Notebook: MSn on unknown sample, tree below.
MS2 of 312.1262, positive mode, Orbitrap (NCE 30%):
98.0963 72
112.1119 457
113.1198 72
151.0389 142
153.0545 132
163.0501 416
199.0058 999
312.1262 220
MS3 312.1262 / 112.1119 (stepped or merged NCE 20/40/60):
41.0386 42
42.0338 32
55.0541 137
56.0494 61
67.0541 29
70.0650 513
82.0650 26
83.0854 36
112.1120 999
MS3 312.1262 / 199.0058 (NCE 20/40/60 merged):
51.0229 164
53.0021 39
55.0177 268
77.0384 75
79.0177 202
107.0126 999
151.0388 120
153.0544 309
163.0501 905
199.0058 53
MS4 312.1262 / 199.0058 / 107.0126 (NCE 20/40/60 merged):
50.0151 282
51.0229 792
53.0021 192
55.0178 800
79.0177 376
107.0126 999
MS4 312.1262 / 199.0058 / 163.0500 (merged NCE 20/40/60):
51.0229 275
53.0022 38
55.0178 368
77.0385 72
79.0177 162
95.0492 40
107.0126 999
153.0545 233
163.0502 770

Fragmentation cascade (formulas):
C15H22NO4S+, minus C8H8O4S gives C7H14N+
C15H22NO4S+, minus C7H15N gives C8H7O4S+, minus C2H4O2S gives C6H3O2+
ADDUCT: [M+H]+
FORMULA: C15H21NO4S
SMILES: CC1CC(C)CN(S(=O)(=O)c2ccc3c(c2)OCCO3)C1
NAME: 1-(2,3-dihydro-1,4-benzodioxin-6-ylsulfonyl)-3,5-dimethylpiperidine
